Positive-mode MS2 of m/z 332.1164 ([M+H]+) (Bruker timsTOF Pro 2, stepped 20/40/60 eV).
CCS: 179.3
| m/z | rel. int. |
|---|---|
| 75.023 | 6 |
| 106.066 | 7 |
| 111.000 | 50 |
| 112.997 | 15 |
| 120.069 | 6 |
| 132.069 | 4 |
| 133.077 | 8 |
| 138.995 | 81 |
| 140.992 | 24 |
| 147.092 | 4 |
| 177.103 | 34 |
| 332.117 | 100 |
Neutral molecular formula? C17H18ClN3O2
Main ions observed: 177.103 C10H13N2O+; 138.995 C7H4ClO+; 133.077 C8H9N2+; 111.000 C6H4Cl+; 106.066 C7H8N+
Identified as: 4-chloro-N-{[6-(morpholin-4-yl)pyridin-2-yl]methyl}benzamide
Predicted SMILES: O=C(NCc1cccc(N2CCOCC2)n1)c1ccc(Cl)cc1
